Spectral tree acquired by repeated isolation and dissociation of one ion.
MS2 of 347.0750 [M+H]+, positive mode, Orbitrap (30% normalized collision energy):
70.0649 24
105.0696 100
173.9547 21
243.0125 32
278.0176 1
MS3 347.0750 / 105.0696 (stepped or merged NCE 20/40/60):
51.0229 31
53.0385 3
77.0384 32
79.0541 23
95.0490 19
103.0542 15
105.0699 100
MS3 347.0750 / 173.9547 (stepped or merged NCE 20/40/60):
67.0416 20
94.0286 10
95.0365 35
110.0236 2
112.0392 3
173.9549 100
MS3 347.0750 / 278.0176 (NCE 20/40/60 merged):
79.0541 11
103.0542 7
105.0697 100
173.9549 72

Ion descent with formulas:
C17H20BrN2O+, minus C9H11BrN2O gives C8H9+
C17H20BrN2O+, minus C12H15N gives C5H5BrNO+
Q: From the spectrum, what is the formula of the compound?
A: C17H19BrN2O
Q: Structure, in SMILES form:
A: CC(c1ccccc1)N1CCC(Oc2ccncc2Br)C1
